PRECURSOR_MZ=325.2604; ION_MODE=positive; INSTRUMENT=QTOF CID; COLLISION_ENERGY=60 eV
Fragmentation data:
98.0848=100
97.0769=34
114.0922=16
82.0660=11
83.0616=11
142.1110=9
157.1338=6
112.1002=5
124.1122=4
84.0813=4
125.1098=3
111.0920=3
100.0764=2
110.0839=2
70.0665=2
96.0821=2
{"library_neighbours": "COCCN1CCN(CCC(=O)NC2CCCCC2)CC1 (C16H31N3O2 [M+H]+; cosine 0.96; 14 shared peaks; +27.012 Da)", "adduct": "[M+H]+", "neutral_mass": "324.2525", "formula": "C17H32N4O2", "fragments": "114.0922 C6H12NO+; 98.0848 C5H10N2+; 97.0769 C5H9N2+; 83.0616 C4H7N2+; 82.0660 C5H8N+", "smiles": "COCCN1CCN(CC(=O)NC2CCN(C3CC3)CC2)CC1", "name": "N-(1-cyclopropylpiperidin-4-yl)-2-[4-(2-methoxyethyl)piperazin-1-yl]acetamide"}
